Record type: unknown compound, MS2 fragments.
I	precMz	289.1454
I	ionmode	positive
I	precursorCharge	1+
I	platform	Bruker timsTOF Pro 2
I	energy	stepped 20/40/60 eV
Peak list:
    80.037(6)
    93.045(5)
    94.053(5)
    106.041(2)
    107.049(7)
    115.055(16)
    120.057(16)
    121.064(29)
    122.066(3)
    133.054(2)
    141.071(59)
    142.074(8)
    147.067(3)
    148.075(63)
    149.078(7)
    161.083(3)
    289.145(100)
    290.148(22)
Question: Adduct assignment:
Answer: [M+H]+
Question: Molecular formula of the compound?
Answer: C18H16N4
Question: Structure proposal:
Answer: Cc1n[nH]c2ncc(NCc3cccc4ccccc34)cc12
